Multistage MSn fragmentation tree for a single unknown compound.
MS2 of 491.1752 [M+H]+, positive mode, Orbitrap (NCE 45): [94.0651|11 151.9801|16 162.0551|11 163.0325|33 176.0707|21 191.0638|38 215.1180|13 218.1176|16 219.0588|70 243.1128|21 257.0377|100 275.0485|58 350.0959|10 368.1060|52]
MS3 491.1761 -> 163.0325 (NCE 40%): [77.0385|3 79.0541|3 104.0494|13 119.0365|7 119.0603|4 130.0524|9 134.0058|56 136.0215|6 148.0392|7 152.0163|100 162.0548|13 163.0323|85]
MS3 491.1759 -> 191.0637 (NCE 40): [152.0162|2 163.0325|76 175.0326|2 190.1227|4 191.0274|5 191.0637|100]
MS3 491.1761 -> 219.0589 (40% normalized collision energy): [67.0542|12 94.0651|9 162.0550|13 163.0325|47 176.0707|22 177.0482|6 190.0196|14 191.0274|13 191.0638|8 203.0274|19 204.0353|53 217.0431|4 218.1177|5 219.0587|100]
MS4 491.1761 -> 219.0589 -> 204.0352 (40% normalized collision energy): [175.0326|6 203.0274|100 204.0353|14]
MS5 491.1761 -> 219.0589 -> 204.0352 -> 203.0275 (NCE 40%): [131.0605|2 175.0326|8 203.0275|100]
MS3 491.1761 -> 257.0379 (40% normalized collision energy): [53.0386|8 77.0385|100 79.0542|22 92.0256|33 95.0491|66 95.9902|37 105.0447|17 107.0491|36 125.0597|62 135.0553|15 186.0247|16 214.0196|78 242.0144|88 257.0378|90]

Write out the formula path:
C26H27N4O4S+ -(C15H16N2O3)-> C11H11N2OS+ -(CH3)-> C10H8N2OS+ -(H)-> C10H7N2OS+
C26H27N4O4S+ -(C13H18N2O2)-> C13H9N2O2S+
FORMULA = C26H26N4O4S
NAME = N-(3-METHOXYPHENYL)-1-[3-(3-METHOXYPHENYL)-4-OXO-3H,4H-THIENO[3,2-D]PYRIMIDIN-2-YL]PIPERIDINE-3-CARBOXAMIDE
SMILES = COc1cccc(NC(=O)C2CCCN(c3nc4ccsc4c(=O)n3-c3cccc(OC)c3)C2)c1
